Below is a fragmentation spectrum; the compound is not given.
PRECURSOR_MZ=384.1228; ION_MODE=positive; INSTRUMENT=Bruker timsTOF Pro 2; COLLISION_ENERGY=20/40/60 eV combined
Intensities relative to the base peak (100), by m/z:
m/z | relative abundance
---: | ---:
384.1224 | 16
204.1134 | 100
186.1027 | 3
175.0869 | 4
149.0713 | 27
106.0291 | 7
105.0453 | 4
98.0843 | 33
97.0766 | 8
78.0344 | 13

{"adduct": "[M+H]+", "formula": "C19H18ClN5O2", "smiles": "O=C(c1ccccn1)N1CCN(Cc2nnc(-c3ccccc3Cl)o2)CC1"}
